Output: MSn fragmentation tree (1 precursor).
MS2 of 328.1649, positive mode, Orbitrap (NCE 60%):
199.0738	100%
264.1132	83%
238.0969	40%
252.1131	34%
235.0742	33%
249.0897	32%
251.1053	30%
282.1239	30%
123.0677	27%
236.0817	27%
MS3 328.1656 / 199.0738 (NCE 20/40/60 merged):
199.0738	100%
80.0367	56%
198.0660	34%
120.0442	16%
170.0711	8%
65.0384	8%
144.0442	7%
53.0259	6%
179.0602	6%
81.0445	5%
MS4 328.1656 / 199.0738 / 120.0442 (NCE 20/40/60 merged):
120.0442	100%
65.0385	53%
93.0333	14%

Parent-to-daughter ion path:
C18H22N3O3+, minus C7H13O2 gives C11H9N3O+, minus C4H3N2 gives C7H6NO+
How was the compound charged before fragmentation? [M+H]+
Neutral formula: C18H21N3O3
Best-matching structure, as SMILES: CCOc1ccccc1NC(=O)c1cc(C2CCOCC2)ncn1
